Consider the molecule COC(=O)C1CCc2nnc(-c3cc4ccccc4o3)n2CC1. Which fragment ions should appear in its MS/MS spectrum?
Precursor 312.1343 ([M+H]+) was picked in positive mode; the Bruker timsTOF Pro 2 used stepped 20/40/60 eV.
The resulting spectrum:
Abundant (over 30%): 252.114 [C15H14N3O+], 312.137 [C17H18N3O3+]
Less abundant (5 to 30%): 144.045, 198.067 [C11H8N3O+]
Low abundance (up to 5%): 131.060, 212.083 [C12H10N3O+], 224.082 [C13H10N3O+], 236.083 [C14H10N3O+], 280.109 [C16H14N3O2+]
